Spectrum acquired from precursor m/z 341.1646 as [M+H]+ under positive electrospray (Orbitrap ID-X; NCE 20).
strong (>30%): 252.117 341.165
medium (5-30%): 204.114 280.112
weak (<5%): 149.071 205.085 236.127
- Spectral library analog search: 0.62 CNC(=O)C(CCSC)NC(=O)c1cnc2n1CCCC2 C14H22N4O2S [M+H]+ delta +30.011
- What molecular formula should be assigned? C15H24N4O3S
- Key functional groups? amide, thioether, imidazole
- Candidate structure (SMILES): N(C)(OC)C(=O)C(CCSC)NC(=O)c1cnc2n1CCCC2
